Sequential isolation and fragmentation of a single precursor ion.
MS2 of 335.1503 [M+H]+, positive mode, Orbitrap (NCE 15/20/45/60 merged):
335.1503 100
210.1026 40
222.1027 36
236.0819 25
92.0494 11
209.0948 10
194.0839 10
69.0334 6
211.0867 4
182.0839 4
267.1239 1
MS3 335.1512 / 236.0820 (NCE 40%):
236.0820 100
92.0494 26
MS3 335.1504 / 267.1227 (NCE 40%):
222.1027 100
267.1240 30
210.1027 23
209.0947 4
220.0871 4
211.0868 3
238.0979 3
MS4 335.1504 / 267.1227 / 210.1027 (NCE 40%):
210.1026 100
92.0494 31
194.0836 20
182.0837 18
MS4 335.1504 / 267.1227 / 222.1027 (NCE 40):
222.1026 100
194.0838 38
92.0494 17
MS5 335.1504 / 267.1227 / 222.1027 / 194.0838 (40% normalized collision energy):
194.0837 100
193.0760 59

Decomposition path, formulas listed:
C19H19N4O2+, minus C5H9NO gives C14H10N3O+
C19H19N4O2+, minus C4H4O gives C15H15N4O+, minus C2H3NO gives C13H12N3+
C19H19N4O2+, minus C4H4O gives C15H15N4O+, minus CH3NO gives C14H12N3+, minus CH2N gives C13H10N2+
Chemical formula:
C19H18N4O2
Structure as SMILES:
O=C(CNC(=O)C1CC1)Nc1ccc(-n2cnc3ccccc32)cc1
